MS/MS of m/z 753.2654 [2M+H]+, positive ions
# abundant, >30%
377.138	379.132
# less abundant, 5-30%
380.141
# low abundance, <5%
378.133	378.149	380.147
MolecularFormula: C18H21ClN4O3. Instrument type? Bruker timsTOF Pro 2. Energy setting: 20 eV. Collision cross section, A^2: 264.1.
